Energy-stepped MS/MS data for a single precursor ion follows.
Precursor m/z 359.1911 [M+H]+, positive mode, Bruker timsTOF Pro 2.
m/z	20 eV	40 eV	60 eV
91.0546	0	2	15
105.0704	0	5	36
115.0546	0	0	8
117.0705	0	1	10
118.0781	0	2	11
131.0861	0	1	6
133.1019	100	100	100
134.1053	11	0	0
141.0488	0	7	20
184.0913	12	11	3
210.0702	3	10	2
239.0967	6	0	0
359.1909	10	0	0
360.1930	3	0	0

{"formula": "C19H26N4OS", "smiles": "c1(C)cc(C)cc(C)c1CNC(=O)N1CCN(c2nc(C)cs2)CC1"}
